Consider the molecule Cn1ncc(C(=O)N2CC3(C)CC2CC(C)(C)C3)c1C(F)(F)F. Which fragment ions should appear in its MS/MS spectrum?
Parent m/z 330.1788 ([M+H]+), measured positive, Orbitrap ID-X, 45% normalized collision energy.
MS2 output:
large [> 30 %]: 81.0698 [C6H9+]	95.0854 [C7H11+]	177.0271 [C6H4F3N2O+] | medium [5–30 %]: 57.0698 [C4H9+]	67.0541 [C5H7+]	134.0349 [C6H4N3O+]	137.1325 [C10H17+]	174.0474 [C6H6F2N3O+]	310.1729 [C16H22F2N3O+]	330.1789 [C16H23F3N3O+] | small [≤ 5 %]: 69.0698 [C5H9+]	109.1011 [C8H13+]
